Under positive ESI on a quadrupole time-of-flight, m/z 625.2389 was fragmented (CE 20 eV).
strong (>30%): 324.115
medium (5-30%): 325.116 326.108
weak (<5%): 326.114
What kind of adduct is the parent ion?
[2M+Na]+
Molecular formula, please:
C16H19N3OS
